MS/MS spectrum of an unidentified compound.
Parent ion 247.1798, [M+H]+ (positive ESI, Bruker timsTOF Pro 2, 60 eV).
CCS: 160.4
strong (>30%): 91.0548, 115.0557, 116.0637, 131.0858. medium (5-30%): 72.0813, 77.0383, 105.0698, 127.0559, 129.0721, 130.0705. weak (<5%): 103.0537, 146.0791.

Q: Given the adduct [M+H]+, what is the neutral mass? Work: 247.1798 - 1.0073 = 246.1725 Da.
Note: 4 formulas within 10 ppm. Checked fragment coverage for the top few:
C15H22N2O -2.8 ppm, 93%
C8H19FN8 +3.5 ppm, 54%
C12H23FN2O2 -7.4 ppm, 5%
Highest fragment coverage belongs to C15H22N2O, which deviates by -2.8 ppm and has RDBE 6.
Assign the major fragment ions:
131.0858 C10H11+, loss of C5H12N2O
127.0559 C10H7+, loss of C5H16N2O
116.0637 C9H8+, loss of C6H15N2O
115.0557 C9H7+, loss of C6H16N2O
91.0548 C7H7+, loss of C8H16N2O; benzyl/tropylium
Which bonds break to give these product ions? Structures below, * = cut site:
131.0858 *C1CCc2ccc(C)cc21
116.0637 *c1ccc2c(c1)C(*)CC2
115.0557 *c1ccc2c(c1)C(*)CC2
91.0548 *c1ccc(C)cc1*
Note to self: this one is Cc1ccc2c(c1)C(NCC(C)(C)C(N)=O)CC2, C15H22N2O.
FYI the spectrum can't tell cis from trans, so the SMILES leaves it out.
